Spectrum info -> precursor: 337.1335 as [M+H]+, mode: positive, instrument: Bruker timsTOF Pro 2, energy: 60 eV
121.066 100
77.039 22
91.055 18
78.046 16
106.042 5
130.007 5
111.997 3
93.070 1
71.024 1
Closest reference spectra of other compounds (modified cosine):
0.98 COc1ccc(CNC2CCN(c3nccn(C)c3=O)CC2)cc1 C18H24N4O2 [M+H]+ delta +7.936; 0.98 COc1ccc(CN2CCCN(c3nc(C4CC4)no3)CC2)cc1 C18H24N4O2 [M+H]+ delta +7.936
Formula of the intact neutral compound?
C15H20N4O3S
MS2 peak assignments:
130.007 C3H4N3OS+, 121.066 C8H9O+, 91.055 C7H7+, 78.046 C6H6+, 77.039 C6H5+
What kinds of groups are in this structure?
amide; methoxy; thioether; benzene ring
Annotated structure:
CCCn1c(SCC(=O)NCc2ccc(OC)cc2)n[nH]c1=O
